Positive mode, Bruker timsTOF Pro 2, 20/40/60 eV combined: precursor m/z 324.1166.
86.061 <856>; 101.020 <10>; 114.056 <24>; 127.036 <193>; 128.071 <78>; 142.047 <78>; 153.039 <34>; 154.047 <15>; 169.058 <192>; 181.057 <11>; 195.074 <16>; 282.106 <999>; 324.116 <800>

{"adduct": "[M+H]+", "candidate_formulas": "C15H15F2N3O3 (+3.6 ppm), C11H19F5NO2P (+6.1 ppm), C12H22ClN3O3S (+7.1 ppm), C10H18FN5O4S (+9.2 ppm), C12H17ClF3N5 (-9.7 ppm); 54 CHNOPSFCl formulas within 10 ppm", "formula": "C15H15F2N3O3", "fragments": "282.106 C13H14F2N3O2+, 169.058 C8H7F2N2+, 128.071 C6H10NO2+, 127.036 C7H5F2+, 86.061 C4H8NO+", "rdbe": "9", "smiles": "CC(=O)N1CCOC(c2nc(Cc3cc(F)cc(F)c3)no2)C1", "name": "1-(2-{3-[(3,5-difluorophenyl)methyl]-1,2,4-oxadiazol-5-yl}morpholin-4-yl)ethan-1-one"}
